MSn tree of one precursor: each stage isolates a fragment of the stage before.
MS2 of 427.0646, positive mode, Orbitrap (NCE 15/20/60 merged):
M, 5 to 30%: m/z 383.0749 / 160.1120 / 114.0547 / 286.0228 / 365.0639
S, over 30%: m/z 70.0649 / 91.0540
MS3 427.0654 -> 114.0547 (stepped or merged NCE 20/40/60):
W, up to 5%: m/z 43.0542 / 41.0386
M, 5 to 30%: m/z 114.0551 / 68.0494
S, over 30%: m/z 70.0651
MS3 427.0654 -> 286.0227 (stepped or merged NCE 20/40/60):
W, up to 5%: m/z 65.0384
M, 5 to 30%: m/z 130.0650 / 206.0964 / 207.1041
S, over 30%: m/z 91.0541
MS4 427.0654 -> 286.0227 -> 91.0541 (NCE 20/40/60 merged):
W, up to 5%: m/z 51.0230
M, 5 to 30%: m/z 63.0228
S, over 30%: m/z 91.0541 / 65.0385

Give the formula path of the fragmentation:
C21H20BrN2O3+ -(C16H12BrNO)-> C5H8NO2+
{"adduct": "[M+H]+", "formula": "C21H19BrN2O3", "name": "benzyl 2-(5-bromo-1H-indole-3-carbonyl)pyrrolidine-1-carboxylate", "smiles": "O=C(c1c[nH]c2ccc(Br)cc12)C1CCCN1C(=O)OCc1ccccc1"}
